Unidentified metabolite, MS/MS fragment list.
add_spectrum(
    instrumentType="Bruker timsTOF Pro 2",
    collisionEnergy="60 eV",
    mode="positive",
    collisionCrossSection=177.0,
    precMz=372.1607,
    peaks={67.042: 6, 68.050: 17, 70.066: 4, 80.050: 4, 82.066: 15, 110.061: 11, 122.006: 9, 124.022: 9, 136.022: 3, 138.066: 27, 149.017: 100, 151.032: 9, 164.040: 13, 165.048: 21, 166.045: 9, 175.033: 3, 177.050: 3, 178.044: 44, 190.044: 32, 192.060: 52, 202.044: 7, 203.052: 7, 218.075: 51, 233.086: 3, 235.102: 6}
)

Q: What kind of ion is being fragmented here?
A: [M+H]+
Q: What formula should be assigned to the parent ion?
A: C17H22N7OS+
Q: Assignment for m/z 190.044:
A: C9H8N3S+
Q: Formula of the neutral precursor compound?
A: C17H21N7OS
Q: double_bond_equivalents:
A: 11
Q: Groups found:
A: amide; aniline nitrogen; piperazine; thiophene; pyrimidine
Q: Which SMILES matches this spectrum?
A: Cc1cc2c(N3CCN(C(=O)CCc4cn(C)nn4)CC3)ncnc2s1
